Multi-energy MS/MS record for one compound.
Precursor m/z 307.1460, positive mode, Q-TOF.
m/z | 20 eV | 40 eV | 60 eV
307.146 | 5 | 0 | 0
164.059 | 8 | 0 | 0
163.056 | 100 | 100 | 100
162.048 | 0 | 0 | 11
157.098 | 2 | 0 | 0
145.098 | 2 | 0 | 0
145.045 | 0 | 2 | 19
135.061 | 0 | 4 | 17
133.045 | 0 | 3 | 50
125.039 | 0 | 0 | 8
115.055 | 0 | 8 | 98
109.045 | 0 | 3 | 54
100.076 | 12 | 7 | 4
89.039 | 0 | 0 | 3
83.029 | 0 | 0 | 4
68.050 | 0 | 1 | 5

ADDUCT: [M+H]+
FRAGMENTS: 163.056 C10H8FO+; 162.048 C10H7FO+; 145.045 C10H6F+; 135.061 C9H8F+; 133.045 C9H6F+; 115.055 C9H7+; 109.045 C7H6F+; 100.076 C5H10NO+
FORMULA: C16H19FN2O3
NAME: (2S,4S)-N-[(5-fluoro-3-methyl-1-benzofuran-2-yl)methyl]-4-methoxypyrrolidine-2-carboxamide
SMILES: COC1CNC(C(=O)NCc2oc3ccc(F)cc3c2C)C1
